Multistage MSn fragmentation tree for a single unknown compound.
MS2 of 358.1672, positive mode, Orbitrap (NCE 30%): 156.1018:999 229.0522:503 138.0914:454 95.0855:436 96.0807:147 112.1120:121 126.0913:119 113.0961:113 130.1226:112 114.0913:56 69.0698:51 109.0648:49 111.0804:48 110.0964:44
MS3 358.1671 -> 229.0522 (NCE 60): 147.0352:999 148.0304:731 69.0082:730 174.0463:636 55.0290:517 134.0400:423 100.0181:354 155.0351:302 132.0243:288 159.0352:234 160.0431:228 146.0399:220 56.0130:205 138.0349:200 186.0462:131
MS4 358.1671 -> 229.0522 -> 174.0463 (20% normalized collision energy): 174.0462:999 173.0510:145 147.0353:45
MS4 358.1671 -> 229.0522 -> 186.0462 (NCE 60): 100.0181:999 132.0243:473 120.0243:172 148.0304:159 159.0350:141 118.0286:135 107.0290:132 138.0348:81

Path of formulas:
C18H21FN5O2+ -(C7H15NO)-> C11H6FN4O+ -(C2HNO)-> C9H5FN3+
C18H21FN5O2+ -(C7H15NO)-> C11H6FN4O+ -(CHNO)-> C10H5FN3+
1. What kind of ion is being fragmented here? [M+H]+
2. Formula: C18H20FN5O2
3. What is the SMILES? N#Cc1c(F)cccc1-n1ccc(NC(=O)N2CCC(CCO)CC2)n1
